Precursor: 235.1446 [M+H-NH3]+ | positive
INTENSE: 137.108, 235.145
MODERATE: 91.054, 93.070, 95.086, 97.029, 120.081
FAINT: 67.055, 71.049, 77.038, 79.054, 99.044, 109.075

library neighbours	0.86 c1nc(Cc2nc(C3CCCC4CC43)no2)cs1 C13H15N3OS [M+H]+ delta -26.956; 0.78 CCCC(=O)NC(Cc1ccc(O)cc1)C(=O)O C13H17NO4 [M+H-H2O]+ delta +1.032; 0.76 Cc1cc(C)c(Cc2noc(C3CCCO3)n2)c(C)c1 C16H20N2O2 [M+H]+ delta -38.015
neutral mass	251.1634
candidate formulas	C13H21N3O2 (+2.0 ppm), C12H26ClNO2 (-5.3 ppm), C8H22ClN7 (+5.4 ppm); 5 CHNOPSFCl formulas within 10 ppm
formula	C13H21N3O2
fragments	137.108 C8H13N2+; 95.086 C7H11+; 93.070 C7H9+
smiles	NC1(c2noc(C3CCOC3)n2)CCCCCC1
instrument	Bruker timsTOF Pro 2
collision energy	20/40/60 eV combined
ccs	152.5
